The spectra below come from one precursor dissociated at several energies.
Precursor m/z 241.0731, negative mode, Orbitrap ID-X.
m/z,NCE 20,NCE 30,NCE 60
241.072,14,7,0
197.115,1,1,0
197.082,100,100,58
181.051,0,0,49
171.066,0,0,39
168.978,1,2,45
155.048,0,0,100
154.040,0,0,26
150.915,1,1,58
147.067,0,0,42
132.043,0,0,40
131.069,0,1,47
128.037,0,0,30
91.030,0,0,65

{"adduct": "[M-H]-", "fragments": "197.082 C11H9N4-, 181.051 C10H5N4-, 128.037 C8H4N2-", "formula": "C12H10N4O2", "smiles": "Cn1cc(-c2cn3ccc(C(=O)O)cc3n2)cn1"}
